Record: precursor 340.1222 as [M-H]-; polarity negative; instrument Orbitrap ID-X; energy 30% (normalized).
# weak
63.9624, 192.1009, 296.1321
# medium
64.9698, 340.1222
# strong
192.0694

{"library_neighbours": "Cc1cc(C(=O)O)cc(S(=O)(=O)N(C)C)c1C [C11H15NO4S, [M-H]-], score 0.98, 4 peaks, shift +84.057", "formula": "C16H23NO5S", "smiles": "Cc1cc(C(=O)O)cc(S(=O)(=O)N(C)CC2CCCOC2)c1C"}
